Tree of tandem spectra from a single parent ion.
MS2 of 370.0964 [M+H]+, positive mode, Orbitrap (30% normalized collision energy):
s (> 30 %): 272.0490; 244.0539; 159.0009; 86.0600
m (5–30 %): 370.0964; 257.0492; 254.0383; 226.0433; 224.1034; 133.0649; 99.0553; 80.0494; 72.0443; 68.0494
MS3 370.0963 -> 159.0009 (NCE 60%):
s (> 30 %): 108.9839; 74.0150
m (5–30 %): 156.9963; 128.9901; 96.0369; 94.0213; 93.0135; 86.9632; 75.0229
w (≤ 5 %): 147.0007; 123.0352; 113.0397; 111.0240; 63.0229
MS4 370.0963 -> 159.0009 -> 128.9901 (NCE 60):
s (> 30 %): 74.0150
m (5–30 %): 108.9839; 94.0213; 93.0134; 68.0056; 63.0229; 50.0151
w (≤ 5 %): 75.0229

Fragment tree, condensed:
C16H18ClFN3O4+ -(C9H13N3O3)-> C7H5ClFO+ -(CH2O)-> C6H3ClF+
{"formula": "C16H17ClFN3O4", "smiles": "CCc1nnc(C2CC(O)CN2C(=O)COc2ccc(F)c(Cl)c2)o1"}
